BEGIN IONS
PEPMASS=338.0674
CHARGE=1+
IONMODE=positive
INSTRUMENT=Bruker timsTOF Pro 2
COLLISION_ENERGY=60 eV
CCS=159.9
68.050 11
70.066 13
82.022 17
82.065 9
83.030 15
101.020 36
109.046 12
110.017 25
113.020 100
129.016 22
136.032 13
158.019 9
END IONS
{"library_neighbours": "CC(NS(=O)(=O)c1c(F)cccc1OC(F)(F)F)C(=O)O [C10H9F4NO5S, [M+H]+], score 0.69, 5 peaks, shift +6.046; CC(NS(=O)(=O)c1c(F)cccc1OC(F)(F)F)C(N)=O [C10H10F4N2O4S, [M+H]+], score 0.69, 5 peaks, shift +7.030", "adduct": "[M+H]+", "formula": "C13H14F3NO4S", "fragments": "110.017 C6H3FO+; 83.030 C5H4F+; 82.022 C5H3F+", "smiles": "C1CN(S(=O)(=O)c2cc(F)ccc2OC(F)F)C2(CC2)CO1"}
